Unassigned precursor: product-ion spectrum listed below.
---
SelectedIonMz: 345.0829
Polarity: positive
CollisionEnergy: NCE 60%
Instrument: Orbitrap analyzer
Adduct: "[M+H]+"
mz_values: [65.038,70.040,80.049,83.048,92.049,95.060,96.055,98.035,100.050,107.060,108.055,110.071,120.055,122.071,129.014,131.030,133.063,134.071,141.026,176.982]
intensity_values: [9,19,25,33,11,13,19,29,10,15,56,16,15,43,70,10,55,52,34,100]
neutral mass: 344.0755
formula: C13H14F2N4O3S
smiles: O=S(=O)(NCC1CCC(c2ncn[nH]2)O1)c1ccc(F)cc1F
